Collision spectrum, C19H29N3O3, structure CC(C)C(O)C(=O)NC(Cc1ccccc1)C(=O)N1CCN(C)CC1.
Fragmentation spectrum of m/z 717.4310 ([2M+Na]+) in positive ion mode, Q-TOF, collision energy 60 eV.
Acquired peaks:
199.0515 34
242.1200 26 C15H16NO2+
270.1131 109 C16H16NO3+
270.1584 121 C14H21N3NaO+
370.2096 999 C19H29N3NaO3+
Ion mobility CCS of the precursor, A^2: 273.6
